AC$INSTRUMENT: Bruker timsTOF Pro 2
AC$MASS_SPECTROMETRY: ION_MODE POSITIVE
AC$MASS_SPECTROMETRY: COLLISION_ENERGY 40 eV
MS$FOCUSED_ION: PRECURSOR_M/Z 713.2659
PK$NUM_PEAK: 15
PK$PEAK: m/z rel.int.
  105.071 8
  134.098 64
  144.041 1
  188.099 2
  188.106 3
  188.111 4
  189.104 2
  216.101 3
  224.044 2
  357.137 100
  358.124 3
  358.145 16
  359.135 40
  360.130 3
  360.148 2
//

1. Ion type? [2M+H]+
2. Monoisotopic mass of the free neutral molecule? 356.1292
3. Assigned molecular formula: C20H21ClN2O2
4. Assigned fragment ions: 357.137 C20H22ClN2O2+, 134.098 C9H12N+, 105.071 C8H9+
5. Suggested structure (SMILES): Cc1c(Cl)cccc1NC(=O)C1CC(=O)N(CCc2ccccc2)C1
6. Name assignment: N-(3-chloro-2-methylphenyl)-5-oxo-1-(2-phenylethyl)pyrrolidine-3-carboxamide
